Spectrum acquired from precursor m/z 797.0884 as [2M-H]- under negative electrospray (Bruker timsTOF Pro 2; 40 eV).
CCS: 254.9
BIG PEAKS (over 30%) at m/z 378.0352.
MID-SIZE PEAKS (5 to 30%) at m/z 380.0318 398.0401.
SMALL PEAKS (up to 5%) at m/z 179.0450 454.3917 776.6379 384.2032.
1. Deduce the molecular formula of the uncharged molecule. C13H19ClFN3O4S2
